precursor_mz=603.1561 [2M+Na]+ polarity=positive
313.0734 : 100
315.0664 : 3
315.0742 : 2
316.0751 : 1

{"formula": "C13H14N4O2S", "rdbe": "9", "instrument": "Bruker timsTOF Pro 2", "collision_energy": "stepped 20/40/60 eV", "ccs": "226.5"}
